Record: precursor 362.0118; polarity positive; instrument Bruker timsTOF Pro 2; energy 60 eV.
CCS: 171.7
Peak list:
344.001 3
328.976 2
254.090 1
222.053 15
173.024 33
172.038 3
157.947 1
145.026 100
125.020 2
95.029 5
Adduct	[M+H]+
Formula	C13H11BrF3N3O
Name	N-(4-bromo-3-ethyl-1H-pyrazol-5-yl)-3-(trifluoromethyl)benzamide
Smiles	CCc1n[nH]c(NC(=O)c2cccc(C(F)(F)F)c2)c1Br
